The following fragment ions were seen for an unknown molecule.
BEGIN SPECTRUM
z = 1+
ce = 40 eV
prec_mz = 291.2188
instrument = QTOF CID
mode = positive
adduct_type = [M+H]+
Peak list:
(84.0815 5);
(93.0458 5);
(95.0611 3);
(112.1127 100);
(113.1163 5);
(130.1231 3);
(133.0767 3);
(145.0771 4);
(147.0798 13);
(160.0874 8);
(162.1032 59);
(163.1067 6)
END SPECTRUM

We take [M+H]+, so the intact neutral weighs 291.2188 - 1.0073 = 290.2115 Da.
Formula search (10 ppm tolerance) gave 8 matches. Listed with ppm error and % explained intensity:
C13H27FN4O2 -1.0 ppm, 53%
C14H31N2O2P -2.7 ppm, 51%
C16H26N4O +3.0 ppm, 95%
C15H31ClN2O -3.3 ppm, 51%
C9H23FN10 +8.3 ppm, 58%
The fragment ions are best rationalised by C16H26N4O (delta +3.0 ppm, RDBE 6).
Reading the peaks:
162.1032 C9H12N3+, loss of C7H15NO
160.0874 C9H10N3+, loss of C7H17NO
145.0771 C9H9N2+, loss of C7H18N2O
133.0767 C8H9N2+, loss of C8H18N2O
112.1127 C7H14N+, loss of C9H13N3O
93.0458 C5H5N2+, loss of C11H22N2O
84.0815 C5H10N+, loss of C11H17N3O; tetrahydropyridinium (piperidine type)
The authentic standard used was 4-methyl-2-{3-[2-(piperidin-1-yl)ethoxy]pyrrolidin-1-yl}pyrimidine, C16H26N4O, SMILES Cc1ccnc(N2CCC(OCCN3CCCCC3)C2)n1.
